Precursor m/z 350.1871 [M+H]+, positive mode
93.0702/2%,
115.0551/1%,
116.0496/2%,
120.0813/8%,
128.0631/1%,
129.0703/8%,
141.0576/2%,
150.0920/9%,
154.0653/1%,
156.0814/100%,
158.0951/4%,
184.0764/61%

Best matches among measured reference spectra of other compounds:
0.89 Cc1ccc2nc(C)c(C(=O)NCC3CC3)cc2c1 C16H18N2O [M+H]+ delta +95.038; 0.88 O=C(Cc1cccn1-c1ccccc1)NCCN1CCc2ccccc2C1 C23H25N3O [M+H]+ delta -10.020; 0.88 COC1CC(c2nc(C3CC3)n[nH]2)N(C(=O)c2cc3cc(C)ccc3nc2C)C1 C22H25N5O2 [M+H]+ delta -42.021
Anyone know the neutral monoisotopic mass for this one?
349.1790
Give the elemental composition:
C21H23N3O2
Which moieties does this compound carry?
amide, methoxy, benzene ring, pyridine
Identify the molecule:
N-[(4-methoxy-3,5-dimethylpyridin-2-yl)methyl]-2,6-dimethylquinoline-3-carboxamide
Annotated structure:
COc1c(C)cnc(CNC(=O)c2cc3cc(C)ccc3nc2C)c1C
Instrument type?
Bruker timsTOF Pro 2
Energy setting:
40 eV
CCS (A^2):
193.4
